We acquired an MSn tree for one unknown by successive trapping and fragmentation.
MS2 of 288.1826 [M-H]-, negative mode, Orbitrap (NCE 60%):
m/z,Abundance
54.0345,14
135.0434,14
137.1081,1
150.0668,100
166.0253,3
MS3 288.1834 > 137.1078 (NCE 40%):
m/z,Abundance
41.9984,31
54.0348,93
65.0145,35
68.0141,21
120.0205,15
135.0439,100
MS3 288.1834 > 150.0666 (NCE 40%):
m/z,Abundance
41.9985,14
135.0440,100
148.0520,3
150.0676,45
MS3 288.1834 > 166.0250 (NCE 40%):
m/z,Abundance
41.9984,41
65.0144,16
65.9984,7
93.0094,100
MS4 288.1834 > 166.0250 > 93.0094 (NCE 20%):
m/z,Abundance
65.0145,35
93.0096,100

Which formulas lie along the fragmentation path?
C15H22N5O- -(C7H9N3O)-> C8H13N2-
C15H22N5O- -(C8H14N2)-> C7H8N3O-
What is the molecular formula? C15H23N5O
Annotated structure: c1(NC(=O)c2cc(C(C)(C)C)nn2C)n[nH]c(CC)c1C
